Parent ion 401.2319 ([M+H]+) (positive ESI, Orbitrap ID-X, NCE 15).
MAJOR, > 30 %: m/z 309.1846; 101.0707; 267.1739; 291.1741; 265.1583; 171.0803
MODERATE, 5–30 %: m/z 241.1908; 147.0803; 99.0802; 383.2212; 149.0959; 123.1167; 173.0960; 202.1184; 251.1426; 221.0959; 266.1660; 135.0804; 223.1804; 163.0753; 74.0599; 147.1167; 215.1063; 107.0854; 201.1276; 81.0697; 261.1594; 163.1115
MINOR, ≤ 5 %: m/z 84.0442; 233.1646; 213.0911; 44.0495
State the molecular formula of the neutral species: C24H32O5. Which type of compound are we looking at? Lipids and lipid-like molecules > Steroids and steroid derivatives > Pregnane steroids. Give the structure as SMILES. CCC(=O)OC1(C(C)=O)CCC2C3CCC4=CC(=O)C=CC4(C)C3C(O)CC21C. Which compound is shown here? deprodone propionate.
